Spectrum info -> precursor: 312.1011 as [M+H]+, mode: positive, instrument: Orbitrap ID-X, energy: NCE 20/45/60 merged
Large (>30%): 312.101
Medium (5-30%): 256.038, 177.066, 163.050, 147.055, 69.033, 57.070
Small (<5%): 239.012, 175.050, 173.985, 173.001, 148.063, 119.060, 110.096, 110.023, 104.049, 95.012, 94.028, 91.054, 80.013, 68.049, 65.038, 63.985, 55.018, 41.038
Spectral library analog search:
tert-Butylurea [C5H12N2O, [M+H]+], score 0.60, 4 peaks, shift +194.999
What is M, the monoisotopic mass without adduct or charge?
311.0940
Give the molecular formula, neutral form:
C13H17N3O4S
In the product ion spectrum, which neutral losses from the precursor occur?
C4H8 (butene) to 256.038
Are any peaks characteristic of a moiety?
57.070 = butyl cation
Can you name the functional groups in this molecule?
sulfonamide; furan
Structure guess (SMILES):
CC(C)CNS(=O)(=O)c1ccc(-c2nnc(C3CC3)o2)o1
Identify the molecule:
5-(5-CYCLOPROPYL-1,3,4-OXADIAZOL-2-YL)-N-(2-METHYLPROPYL)FURAN-2-SULFONAMIDE
